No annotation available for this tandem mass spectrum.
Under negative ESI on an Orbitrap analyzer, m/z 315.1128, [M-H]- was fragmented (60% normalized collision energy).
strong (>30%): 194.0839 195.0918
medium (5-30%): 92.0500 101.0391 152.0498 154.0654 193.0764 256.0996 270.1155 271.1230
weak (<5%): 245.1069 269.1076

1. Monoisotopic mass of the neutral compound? 316.1212
2. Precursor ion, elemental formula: C20H15N2O2-
3. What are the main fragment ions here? 271.1230 C19H15N2-, 270.1155 C19H14N2-, 256.0996 C18H12N2-, 195.0918 C13H11N2-, 194.0839 C13H10N2-, 193.0764 C13H9N2-, 154.0654 C11H8N-, 152.0498 C11H6N-
4. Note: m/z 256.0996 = C18H12N2-
5. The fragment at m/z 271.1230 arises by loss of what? CO2
6. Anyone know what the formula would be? C20H16N2O2
7. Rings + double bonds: 14
8. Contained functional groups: nitrile; benzene ring; pyridine
9. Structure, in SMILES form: Cc1c(C#N)c(O)c(Cc2ccccc2)c(=O)n1-c1ccccc1
